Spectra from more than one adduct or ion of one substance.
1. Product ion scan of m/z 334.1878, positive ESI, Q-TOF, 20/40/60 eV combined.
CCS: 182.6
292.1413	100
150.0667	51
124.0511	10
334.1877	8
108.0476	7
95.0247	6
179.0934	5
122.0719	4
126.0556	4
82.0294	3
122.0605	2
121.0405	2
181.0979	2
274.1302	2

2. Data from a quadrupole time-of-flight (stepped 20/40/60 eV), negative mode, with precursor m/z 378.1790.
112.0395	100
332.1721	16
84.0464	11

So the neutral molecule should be 333.1805 from 334.1878 as [M+H]+; 333.1808 from 378.1790 as [M+HCOO]-.
Q: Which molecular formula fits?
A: C16H23N5O3
Q: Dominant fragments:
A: from the [M+HCOO]- precursor, 332.1721 C16H22N5O3-; 112.0395 C5H6NO2-; 84.0464 C4H6NO-
Q: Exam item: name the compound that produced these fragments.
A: N-methyl-5-oxo-1-{1-[4-(propan-2-yloxy)pyrimidin-2-yl]azetidin-3-yl}pyrrolidine-3-carboxamide
Q: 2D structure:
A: CNC(=O)C1CC(=O)N(C2CN(c3nccc(OC(C)C)n3)C2)C1
